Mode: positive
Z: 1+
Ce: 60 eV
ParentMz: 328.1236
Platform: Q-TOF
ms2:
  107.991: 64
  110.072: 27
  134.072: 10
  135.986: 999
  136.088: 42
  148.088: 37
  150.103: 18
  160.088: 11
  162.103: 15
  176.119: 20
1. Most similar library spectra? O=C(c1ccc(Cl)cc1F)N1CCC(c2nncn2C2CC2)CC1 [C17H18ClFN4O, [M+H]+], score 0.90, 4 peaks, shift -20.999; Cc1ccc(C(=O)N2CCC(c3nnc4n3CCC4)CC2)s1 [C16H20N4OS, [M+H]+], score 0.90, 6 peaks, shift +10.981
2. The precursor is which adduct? [M+H]+
3. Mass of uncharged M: 327.1154
4. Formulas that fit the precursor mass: C13H24ClFNO3P (-1.0 ppm), C10H16F3N5O4 (+2.7 ppm), C16H17N5OS (+2.9 ppm), C10H22N3O7P (-9.8 ppm); 50 CHNOPSFCl formulas within 10 ppm
5. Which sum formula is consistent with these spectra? C16H17N5OS
6. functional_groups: amide, nitrile, piperidine, thiophene
7. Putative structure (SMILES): N#Cc1ccsc1C(=O)N1CCC(c2nnc3n2CCC3)CC1
8. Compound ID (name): 2-(4-{5H,6H,7H-pyrrolo[2,1-c][1,2,4]triazol-3-yl}piperidine-1-carbonyl)thiophene-3-carbonitrile
